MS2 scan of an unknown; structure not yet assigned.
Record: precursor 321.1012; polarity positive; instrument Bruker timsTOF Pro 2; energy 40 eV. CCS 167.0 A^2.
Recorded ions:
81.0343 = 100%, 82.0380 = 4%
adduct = [M+H]+
formula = C16H17ClN2O3
groups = amide; pyridine; furan; aryl chloride
smiles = O=C(c1ncccc1Cl)N(Cc1ccco1)CC1CCCO1
